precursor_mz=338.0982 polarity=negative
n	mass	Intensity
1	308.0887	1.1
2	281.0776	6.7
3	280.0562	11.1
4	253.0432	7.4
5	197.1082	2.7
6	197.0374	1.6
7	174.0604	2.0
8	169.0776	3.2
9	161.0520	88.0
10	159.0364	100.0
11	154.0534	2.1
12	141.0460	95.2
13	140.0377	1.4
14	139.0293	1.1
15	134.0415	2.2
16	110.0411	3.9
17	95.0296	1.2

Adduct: [M-H]-
Candidate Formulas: C15H18FN3O3S (+0.5 ppm), C9H20F3N3O5S (-6.2 ppm), C13H18ClN7S (+6.4 ppm); 71 CHNOPSFCl formulas within 10 ppm
Formula: C15H18FN3O3S
Fragments: 280.0562 C12H11FN3O2S-, 161.0520 C9H6FN2-, 159.0364 C9H4FN2-, 141.0460 C9H5N2-
Smiles: O=S(=O)(NC1(CCO)CCC1)c1cnn(-c2ccccc2F)c1
Instrument: Bruker timsTOF Pro 2
Collision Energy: 40 eV
Ccs: 179.8
